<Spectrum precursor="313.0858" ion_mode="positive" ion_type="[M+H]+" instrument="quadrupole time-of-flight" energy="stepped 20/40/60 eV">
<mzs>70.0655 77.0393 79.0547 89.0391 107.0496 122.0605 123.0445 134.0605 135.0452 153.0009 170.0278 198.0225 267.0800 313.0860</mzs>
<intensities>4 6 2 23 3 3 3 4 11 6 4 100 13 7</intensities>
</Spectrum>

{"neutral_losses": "CH2O2 (formic acid (or H2O + CO)) to 267.0800", "formula": "C13H16N2O5S", "smiles": "Cc1cc(C(=O)N2CCCC2C(=O)O)ccc1S(N)(=O)=O"}
